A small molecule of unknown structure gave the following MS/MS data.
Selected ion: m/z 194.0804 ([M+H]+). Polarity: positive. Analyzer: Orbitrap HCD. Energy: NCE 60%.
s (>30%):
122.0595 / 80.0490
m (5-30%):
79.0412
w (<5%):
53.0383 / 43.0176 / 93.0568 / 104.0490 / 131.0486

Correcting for [M+H]+, the parent compound comes out at 194.0804 - 1.0073 = 193.0731 Da.
Candidate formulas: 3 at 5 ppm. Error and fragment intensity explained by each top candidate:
C5H12ClN5O +0.4 ppm, 50%
C8H13F2NS -2.9 ppm, 50%
C10H11NO3 -4.0 ppm, 100%
m/z 93.0568 unexplained by C5H12ClN5O; explained by C10H11NO3 as C6H7N+.
Most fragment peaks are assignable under C10H11NO3, so it is kept (-4.0 ppm, RDBE 6).
Taking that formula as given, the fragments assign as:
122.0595 C7H8NO+, loss of C3H4O2
80.0490 C5H6N+, loss of C5H6O3
79.0412 C5H5N+, loss of C5H7O3
53.0383 C4H5+, loss of C6H7NO3
Interpreted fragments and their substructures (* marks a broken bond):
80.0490 *c1cccnc1
79.0412 *c1cccnc1
The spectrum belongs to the C10H11NO3 compound O=C(O)C1CC(O)(c2cccnc2)C1.
